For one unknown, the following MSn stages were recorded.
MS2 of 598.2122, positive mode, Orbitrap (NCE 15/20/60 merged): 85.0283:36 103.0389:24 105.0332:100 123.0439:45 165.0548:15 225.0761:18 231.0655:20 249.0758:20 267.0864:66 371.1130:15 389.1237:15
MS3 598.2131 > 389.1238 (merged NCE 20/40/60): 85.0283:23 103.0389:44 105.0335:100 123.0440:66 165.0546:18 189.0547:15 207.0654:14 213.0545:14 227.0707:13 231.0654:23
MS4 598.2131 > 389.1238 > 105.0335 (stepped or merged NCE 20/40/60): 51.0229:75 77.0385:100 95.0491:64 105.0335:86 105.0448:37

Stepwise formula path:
C27H36NO14+ -(C7H15NO6)-> C20H21O8+ -(C13H16O7)-> C7H5O+
{"adduct": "[M+NH4]+", "formula": "C27H32O14", "class": "Organic oxygen compounds > Organooxygen compounds > Carbohydrates and carbohydrate conjugates", "smiles": "O=C(OCC1OC(Oc2ccc(O)cc2COC(=O)C2(O)C(O)CCC(O)C2O)C(O)C(O)C1O)c1ccccc1"}
